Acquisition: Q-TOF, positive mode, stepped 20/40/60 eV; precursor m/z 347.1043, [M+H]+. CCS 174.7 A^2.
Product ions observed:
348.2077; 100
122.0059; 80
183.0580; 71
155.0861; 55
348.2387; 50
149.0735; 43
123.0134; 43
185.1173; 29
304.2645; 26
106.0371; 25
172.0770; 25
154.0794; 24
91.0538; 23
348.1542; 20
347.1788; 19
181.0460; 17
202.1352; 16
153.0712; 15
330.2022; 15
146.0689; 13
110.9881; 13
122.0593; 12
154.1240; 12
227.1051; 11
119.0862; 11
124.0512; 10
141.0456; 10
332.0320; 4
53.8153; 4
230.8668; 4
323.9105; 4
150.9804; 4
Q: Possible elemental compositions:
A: C9H16F6N2O5 (+2.0 ppm), C15H17F3N2O2S (+2.1 ppm), C12H19ClN6O2S (-2.5 ppm); 102 CHNOPSFCl formulas within 10 ppm
Q: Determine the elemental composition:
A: C15H17F3N2O2S
Q: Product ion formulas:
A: 91.0538 C7H7+
Q: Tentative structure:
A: CN(CCc1cccc2ccccc12)S(=O)(=O)NCC(F)(F)F
